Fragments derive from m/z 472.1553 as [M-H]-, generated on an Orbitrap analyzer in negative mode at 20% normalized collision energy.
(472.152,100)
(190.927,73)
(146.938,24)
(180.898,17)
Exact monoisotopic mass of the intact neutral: 473.1621. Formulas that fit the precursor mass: C20H29Cl2F4N3O (+0.4 ppm), C23H27N3O6S (+1.1 ppm), C21H32NO7PS (-2.4 ppm), C19H26F2N5O5P (-2.9 ppm), C21H25Cl2N9 (+3.3 ppm); 137 CHNOPSFCl formulas within 5 ppm. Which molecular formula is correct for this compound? C23H27N3O6S. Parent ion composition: C23H26N3O6S-.
